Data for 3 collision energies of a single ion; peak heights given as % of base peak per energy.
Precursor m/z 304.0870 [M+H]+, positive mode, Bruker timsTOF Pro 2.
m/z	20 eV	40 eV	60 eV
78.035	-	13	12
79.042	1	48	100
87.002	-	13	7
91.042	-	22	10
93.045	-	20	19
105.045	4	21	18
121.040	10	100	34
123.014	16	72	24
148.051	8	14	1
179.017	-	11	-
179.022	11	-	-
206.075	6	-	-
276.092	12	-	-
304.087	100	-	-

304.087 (C13H14N5O2S+) is most intense at low collision energy but is overtaken by 79.042 (C5H5N+) at high collision energy.
{"fragments": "276.092 C12H14N5OS+, 148.051 C7H6N3O+, 105.045 C6H5N2+, 93.045 C5H5N2+, 87.002 C2H3N2S+, 79.042 C5H5N+, 78.035 C5H4N+", "formula": "C13H13N5O2S", "name": "4-(5-{[(3-propyl-1,2,4-oxadiazol-5-yl)methyl]sulfanyl}-1,3,4-oxadiazol-2-yl)pyridine", "smiles": "CCCc1noc(CSc2nnc(-c3ccncc3)o2)n1"}
